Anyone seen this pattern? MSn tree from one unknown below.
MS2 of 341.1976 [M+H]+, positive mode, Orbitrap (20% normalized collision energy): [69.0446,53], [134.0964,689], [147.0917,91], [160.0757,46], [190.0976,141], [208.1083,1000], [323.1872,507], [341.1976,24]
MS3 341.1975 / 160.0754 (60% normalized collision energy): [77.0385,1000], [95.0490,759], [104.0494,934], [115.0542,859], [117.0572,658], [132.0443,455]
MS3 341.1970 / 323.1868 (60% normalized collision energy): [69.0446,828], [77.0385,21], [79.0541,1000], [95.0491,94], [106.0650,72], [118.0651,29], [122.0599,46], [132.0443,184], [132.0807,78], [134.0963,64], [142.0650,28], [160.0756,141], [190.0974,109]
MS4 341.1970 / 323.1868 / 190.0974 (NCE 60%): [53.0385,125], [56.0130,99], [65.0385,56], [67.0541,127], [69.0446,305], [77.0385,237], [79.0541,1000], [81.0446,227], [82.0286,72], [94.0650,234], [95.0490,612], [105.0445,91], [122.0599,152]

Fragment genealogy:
C19H25N4O2+, minus C9H15N3O gives C10H10NO+
C19H25N4O2+, minus H2O gives C19H23N4O+, minus C9H11N gives C10H12N3O+
Provide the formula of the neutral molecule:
C19H24N4O2
Structural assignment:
O=C(NC1CC(Cn2cccn2)CC1O)N1CCCc2ccccc21
